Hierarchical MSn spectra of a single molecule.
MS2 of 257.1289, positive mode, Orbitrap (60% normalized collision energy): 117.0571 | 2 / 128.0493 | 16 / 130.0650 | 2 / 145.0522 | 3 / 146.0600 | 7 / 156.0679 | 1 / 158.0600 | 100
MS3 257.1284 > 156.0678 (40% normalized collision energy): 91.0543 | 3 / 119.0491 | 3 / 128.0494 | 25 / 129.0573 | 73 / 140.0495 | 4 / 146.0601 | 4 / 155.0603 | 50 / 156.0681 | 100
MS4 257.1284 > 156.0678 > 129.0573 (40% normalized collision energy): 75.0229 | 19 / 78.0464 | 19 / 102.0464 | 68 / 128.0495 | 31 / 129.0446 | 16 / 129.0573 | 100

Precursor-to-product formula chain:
C15H17N2O2+ -(C5H9O2)-> C10H8N2+ -(CHN)-> C9H7N+
Precursor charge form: [M+H]+. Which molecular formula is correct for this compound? C15H16N2O2. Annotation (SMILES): CC1CN(C(=O)COc2cccc3cccnc23)C1.
